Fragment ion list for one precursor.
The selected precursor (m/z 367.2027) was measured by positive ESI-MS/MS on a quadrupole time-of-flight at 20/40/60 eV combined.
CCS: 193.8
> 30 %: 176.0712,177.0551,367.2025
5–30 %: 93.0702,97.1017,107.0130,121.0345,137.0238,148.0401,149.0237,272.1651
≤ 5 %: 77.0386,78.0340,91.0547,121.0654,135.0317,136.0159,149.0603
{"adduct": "[M+H]+", "precursor_ion": "C22H27N2O3+", "fragments": "272.1651 C17H22NO2+; 177.0551 C10H9O3+; 176.0712 C10H10NO2+; 149.0237 C8H5O3+; 137.0238 C7H5O3+", "diagnostic_ions": "77.0386 = phenyl", "formula": "C22H26N2O3", "groups": "amide; benzene ring; pyridine", "smiles": "O=C(c1ccc2c(c1)OCCCO2)N(CC1CCCCC1)c1ccccn1"}
